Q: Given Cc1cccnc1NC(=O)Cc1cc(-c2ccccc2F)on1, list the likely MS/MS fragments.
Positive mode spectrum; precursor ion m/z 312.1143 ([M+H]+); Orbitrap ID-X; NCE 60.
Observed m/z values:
92.049 : 4
109.076 : 100
110.060 : 22
121.044 : 5
123.024 : 28
135.055 : 4
148.055 : 4
204.046 : 8
